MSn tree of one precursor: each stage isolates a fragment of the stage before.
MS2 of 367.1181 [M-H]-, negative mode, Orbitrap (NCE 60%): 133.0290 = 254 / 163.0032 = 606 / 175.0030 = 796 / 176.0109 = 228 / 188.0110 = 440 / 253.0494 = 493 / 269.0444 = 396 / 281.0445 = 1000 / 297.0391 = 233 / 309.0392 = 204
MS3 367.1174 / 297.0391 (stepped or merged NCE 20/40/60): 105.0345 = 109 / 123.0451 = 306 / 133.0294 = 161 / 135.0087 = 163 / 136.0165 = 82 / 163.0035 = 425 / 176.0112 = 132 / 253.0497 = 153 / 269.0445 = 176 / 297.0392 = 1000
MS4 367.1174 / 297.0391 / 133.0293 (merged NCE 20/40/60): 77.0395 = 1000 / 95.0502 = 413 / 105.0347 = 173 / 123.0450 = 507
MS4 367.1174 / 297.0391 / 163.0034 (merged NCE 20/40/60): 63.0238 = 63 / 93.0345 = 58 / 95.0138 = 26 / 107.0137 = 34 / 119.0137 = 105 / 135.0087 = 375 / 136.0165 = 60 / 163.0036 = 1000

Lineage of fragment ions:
C21H19O6-, minus C5H10 gives C16H9O6-, minus C8H6O2 gives C8H3O4-
Molecular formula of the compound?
C21H20O6
Natural-product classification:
Shikimates and Phenylpropanoids > Flavonoids
Name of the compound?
Icaritin
Give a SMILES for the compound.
COc1ccc(-c2oc3c(CC=C(C)C)c(O)cc(O)c3c(=O)c2O)cc1
Reported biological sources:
Epimedium wushanense, Epimedium diphyllum, Epimedium acuminatum
